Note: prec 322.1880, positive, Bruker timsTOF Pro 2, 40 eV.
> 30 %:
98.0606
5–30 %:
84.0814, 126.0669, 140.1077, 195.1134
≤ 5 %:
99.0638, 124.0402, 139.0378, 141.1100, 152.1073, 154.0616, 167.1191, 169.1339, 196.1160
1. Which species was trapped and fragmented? [M+H]+
2. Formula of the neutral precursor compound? C15H23N5O3
3. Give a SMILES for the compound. COc1nn(C)cc1NC(=O)N1CCC(C(=O)N2CCCC2)C1
